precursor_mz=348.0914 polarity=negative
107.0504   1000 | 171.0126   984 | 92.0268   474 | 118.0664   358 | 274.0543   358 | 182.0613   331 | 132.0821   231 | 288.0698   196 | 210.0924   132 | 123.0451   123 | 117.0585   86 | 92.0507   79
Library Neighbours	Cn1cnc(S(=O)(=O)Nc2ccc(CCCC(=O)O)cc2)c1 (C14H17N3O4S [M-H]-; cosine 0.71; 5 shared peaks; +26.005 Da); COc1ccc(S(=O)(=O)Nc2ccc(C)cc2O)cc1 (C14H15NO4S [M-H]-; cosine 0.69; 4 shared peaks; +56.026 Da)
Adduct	[M-H]-
Candidate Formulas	C13H15F4N5S (+0.7 ppm), C17H19NO5S (+0.8 ppm), C9H19Cl2F2N7O (-2.7 ppm), C13H18F2N3O4P (-4.6 ppm), C15H18F3NO3S (+7.8 ppm); 84 CHNOPSFCl formulas within 10 ppm
Formula	C17H19NO5S
Smiles	COc1cccc(S(=O)(=O)Nc2ccc(CC(C)C(=O)O)cc2)c1
Instrument	Bruker timsTOF Pro 2
Collision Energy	60 eV
Ccs	184.8
